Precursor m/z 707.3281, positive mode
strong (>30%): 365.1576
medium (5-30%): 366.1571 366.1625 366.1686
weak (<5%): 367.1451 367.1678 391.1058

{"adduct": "[2M+Na]+", "formula": "C18H22N4O3", "instrument": "Bruker timsTOF Pro 2", "collision_energy": "20/40/60 eV combined", "ccs": "264.2"}
